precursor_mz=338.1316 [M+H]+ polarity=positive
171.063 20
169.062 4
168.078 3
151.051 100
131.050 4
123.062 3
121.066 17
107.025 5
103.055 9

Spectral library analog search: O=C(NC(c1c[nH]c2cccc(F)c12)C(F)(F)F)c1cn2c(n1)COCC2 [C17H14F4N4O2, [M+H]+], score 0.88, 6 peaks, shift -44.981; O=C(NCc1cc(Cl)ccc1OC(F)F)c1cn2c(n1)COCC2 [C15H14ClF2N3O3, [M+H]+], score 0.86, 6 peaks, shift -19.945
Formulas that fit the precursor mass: C16H17F2N3O3 (+1.6 ppm), C13H24ClF4NS (-3.2 ppm), C13H21ClF5NO (+3.4 ppm), C12H23ClF3NO4 (-7.3 ppm), C11H23F4N3S2 (-7.8 ppm); 60 CHNOPSFCl formulas within 10 ppm
Composition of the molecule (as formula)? C16H17F2N3O3
Compound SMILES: CC(NC(=O)c1cn2c(n1)COCC2)c1cccc(OC(F)F)c1
Which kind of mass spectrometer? Bruker timsTOF Pro 2
Energy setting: 40 eV
CCS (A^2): 180.6
